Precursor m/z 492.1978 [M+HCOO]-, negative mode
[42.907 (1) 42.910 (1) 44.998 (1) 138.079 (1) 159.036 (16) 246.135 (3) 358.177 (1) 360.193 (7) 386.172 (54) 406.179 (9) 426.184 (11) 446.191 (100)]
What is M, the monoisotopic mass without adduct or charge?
447.1994
So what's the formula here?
C21H24F3N7O
Propose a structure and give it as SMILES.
CNc1nc(C)nc(NC2CCCC(C(=O)NCc3ccc(C#N)cc3C(F)(F)F)C2)n1
Instrument:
Orbitrap ID-X
Energy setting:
NCE 20
